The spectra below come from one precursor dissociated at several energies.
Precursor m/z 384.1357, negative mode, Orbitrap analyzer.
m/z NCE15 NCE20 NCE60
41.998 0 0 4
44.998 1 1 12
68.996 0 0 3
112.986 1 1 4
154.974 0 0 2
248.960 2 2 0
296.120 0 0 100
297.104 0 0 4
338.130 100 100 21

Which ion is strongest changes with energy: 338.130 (C22H16N3O-) at the low end, 296.120 (C20H14N3-) at the high end.
Q: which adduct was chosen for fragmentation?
[M+HCOO]-
Key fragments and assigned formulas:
338.130 C22H16N3O-, 296.120 C20H14N3-
MolecularFormula:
C22H17N3O
Give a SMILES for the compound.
c1(-c2ccccc2)nc2cc(NC(C)=O)ccc2nc1-c1ccccc1
Compound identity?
N-(2,3-diphenyl-6-quinoxalinyl)acetamide
